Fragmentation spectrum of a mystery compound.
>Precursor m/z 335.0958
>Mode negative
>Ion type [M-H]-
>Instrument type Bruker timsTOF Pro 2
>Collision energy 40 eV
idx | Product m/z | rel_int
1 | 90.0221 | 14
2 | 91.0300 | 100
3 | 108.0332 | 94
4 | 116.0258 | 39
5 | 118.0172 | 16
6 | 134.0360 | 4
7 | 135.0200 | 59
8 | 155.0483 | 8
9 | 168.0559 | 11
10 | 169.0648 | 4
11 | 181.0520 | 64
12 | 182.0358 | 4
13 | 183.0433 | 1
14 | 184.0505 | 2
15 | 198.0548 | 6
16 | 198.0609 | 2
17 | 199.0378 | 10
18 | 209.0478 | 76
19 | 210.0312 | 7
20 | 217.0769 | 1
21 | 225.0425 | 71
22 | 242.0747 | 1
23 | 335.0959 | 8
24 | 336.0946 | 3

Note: [M-H]- assumed; M = 335.0958 + 1.0073 = 336.1031 Da.
Elemental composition C18H13FN4O2 (+2.4 ppm, RDBE 14), picked from 85 formulas within 10 ppm.
Reading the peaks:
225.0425 C11H5N4O2-, loss of C7H7F
181.0520 C10H5N4-, loss of C8H7FO2
135.0200 C6H3N2O2-, loss of C12H9FN2
118.0172 C6H2N2O-, loss of C12H10FN2O
116.0258 C6H2N3-, loss of C12H10FNO2
108.0332 C5H4N2O-, loss of C13H8FN2O
91.0300 C5H3N2-, loss of C13H9FN2O2
Fragment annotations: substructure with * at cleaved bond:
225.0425 *n1cccc(NC(=O)c2cc(C#N)c[nH]2)c1=O
135.0200 *C(=O)Nc1cccn(*)c1=O
118.0172 *C(=O)c1cc(C#N)c[nH]1
91.0300 *c1cc(C#N)c[nH]1
Hence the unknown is c1ccc(NC(=O)c2cc(C#N)c[nH]2)c(=O)n1Cc1ccc(F)cc1, corresponding to C18H13FN4O2.
